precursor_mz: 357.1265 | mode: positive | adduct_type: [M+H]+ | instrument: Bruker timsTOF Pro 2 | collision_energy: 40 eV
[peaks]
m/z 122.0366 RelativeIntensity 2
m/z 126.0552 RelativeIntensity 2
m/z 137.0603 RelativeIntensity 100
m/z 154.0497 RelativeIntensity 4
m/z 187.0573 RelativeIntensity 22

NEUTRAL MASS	356.1184
FORMULA	C16H18F2N2O5
SMILES	COc1cc(CNC(=O)CCN2C(=O)CCC2=O)ccc1OC(F)F
